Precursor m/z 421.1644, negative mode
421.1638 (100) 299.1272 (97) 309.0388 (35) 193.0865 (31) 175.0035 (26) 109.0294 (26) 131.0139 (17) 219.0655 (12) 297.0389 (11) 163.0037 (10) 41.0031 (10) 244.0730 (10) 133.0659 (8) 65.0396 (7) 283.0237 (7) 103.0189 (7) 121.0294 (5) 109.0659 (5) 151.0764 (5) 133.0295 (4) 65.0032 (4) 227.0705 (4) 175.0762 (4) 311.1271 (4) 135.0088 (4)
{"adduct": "[M-H]-", "neutral_mass": "422.1729", "formula": "C25H26O6", "fragments": "309.0388 C17H9O6-; 299.1272 C18H19O4-; 297.0389 C16H9O6-; 244.0730 C14H12O4-; 109.0294 C6H5O2-", "np_class": "Shikimates and Phenylpropanoids; Flavonoids", "name": "Mulberrin", "smiles": "C(C=C(C)C)c1c(O)cc(O)c2c(=O)c(CC=C(C)C)c(-c3ccc(O)cc3O)oc12", "reported_from": "Morus alba, Artocarpus heterophyllus, Morus mongolica, Morus indica and 6 more", "instrument": "Orbitrap ID-X, MSn scans merged into one pseudo-MS2", "collision_energy": "stepped or merged NCE 20/40/45/60"}
